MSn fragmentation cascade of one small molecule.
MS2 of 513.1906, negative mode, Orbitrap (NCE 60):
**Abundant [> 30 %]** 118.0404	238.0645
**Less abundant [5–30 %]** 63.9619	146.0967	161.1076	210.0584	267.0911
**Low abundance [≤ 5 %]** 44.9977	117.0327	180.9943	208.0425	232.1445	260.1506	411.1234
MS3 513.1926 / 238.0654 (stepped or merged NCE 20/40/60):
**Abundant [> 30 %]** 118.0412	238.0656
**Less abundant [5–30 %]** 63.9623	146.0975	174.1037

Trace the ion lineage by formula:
C24H29N6O5S-, minus C14H17N3O3 gives C10H12N3O2S-
adduct: [M+HCOO]-
formula: C23H28N6O3S
smiles: CCC(C)n1nnc2cc(S(=O)(=O)N(C)CC(=O)NCCc3c[nH]c4ccccc34)ccc21
